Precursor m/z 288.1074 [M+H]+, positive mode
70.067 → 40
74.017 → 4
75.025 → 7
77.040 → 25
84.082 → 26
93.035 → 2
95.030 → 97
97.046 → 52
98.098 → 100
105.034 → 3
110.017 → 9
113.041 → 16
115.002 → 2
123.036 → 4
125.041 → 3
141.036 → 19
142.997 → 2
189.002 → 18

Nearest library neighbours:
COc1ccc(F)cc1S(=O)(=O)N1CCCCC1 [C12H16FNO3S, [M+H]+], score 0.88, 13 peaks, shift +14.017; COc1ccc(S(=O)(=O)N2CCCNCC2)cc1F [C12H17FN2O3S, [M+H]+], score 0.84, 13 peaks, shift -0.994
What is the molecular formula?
C13H18FNO3S
Proposed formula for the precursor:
C13H19FNO3S+
Which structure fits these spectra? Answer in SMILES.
COc1ccc(F)cc1S(=O)(=O)N1CCCCCC1
MS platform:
Bruker timsTOF Pro 2
Which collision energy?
40 eV
CCS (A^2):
156.1
